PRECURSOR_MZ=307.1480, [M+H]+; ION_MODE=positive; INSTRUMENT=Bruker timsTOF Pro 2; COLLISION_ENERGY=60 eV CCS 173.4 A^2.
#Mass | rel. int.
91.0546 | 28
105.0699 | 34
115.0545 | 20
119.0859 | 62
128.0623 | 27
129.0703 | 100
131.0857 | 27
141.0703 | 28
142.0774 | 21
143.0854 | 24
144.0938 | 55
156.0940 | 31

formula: C16H22N2O2S
smiles: Cc1ccc(C2CCCN2C(=O)CSCC(N)=O)cc1C
